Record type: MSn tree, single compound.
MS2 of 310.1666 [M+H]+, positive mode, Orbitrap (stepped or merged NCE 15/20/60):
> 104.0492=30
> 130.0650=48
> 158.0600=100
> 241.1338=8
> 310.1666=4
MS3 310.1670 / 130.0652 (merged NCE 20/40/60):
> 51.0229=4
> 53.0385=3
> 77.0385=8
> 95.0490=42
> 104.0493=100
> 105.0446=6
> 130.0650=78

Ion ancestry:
C17H20N5O+, minus C8H12N4O gives C9H8N+
formula	C17H19N5O
smiles	c1ccc(-c2ncc(CN3CCCC(n4cncn4)C3)o2)cc1
